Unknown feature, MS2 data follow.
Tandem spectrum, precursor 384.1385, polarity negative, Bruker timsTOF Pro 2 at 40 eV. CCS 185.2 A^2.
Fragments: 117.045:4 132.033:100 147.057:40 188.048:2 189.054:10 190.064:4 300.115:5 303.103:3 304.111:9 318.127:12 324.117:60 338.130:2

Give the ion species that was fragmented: [M+HCOO]-. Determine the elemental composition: C16H19F2N3O3. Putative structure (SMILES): COc1cccn2ncc(C(=O)NCC3(O)CCC(F)(F)CC3)c12.
